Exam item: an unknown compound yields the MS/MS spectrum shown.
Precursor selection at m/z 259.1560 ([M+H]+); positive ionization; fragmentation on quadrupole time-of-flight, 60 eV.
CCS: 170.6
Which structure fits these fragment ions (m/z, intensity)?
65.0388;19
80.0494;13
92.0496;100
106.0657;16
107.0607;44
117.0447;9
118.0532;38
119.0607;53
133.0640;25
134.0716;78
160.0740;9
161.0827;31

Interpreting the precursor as [M+H]+ gives M = 259.1560 - 1.0073, i.e. 258.1487 Da.
Of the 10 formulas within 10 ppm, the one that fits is C14H18N4O (+2.6 ppm, RDBE 8).
With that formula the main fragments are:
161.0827 C8H9N4+, loss of C6H10O
92.0496 C6H6N+, loss of C8H13N3O
80.0494 C5H6N+, loss of C9H13N3O
65.0388 C5H5+, loss of C9H14N4O
Name: 2-ethyl-N-[4-(4H-1,2,4-triazol-3-yl)phenyl]butanamide; Formula: C14H18N4O; SMILES: CCC(CC)C(=O)Nc1ccc(-c2nnc[nH]2)cc1
